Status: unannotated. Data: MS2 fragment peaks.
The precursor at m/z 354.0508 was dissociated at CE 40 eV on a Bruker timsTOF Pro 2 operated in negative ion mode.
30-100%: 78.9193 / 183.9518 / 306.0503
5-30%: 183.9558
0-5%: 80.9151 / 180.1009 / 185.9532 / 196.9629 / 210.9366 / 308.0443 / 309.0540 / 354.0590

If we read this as [M-H]-, the neutral should be 354.0508 + 1.0073 = 355.0581 Da.
Elemental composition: C16H19BrFNO2, -0.7 ppm, RDBE 7.
Peak-by-peak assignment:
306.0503 C15H17BrNO-, loss of CHFO
78.9193 Br-, loss of C16H18FNO2; bromide
Result: 1-[(5-bromo-2-fluorophenyl)methyl]-octahydro-1H-indole-2-carboxylic acid | C16H19BrFNO2 | C1CCCC2CC(C(=O)O)N(Cc3cc(Br)ccc3F)C12
